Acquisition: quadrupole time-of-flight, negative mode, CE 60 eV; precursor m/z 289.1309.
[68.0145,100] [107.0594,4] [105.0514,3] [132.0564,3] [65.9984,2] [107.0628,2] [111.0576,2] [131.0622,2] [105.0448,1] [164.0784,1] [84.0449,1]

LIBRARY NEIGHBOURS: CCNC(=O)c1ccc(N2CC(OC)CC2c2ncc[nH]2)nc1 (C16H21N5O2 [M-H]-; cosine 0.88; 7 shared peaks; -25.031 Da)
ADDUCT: [M-H]-
FORMULA: C14H18N4O3
SMILES: CC1Cc2c(C(=O)N(C)Cc3ccon3)n[nH]c2C(C)O1
NAME: rac-(5R,7S)-N,5,7-trimethyl-N-[(1,2-oxazol-3-yl)methyl]-1H,4H,5H,7H-pyrano[3,4-c]pyrazole-3-carboxamide
